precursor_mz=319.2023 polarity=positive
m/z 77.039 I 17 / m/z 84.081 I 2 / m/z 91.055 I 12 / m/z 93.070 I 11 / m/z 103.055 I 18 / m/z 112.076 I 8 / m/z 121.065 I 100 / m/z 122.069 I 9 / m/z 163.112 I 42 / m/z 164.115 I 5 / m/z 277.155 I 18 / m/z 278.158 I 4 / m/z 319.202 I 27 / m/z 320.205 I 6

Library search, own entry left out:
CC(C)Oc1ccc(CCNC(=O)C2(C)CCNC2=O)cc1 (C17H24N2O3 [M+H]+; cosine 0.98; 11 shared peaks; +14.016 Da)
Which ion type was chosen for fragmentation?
[M+H]+
What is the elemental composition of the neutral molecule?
C18H26N2O3
Neutral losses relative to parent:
C3H6 (propene) to 277.155
Functional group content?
amide; lactam; benzene ring
Elucidated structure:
CC(C)Oc1ccc(CCNC(=O)C2(C)CCN(C)C2=O)cc1
MS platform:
Bruker timsTOF Pro 2
Energy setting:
stepped 20/40/60 eV
CCS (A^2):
177.5
